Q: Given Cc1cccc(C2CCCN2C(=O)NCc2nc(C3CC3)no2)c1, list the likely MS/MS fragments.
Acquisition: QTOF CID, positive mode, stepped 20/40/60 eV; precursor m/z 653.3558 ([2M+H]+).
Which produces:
mz	Int. (%)	label
111.055	6	C5H7N2O+
140.082	6	C6H10N3O+
188.107	12	C12H14NO+
295.144	5
327.181	100	C18H23N4O2+
Collision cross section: 242.5
